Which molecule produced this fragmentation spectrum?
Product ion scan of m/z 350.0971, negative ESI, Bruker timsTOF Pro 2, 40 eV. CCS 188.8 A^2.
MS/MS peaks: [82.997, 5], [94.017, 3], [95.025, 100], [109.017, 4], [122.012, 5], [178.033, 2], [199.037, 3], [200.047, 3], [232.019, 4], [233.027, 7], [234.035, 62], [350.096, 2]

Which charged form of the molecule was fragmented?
[M-H]-
Based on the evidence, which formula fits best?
C19H17N3O2S
Elucidated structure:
c1ccc2c(c1)CC(N(Cc1cccs1)C(=O)c1ccc(=O)[nH]n1)C2
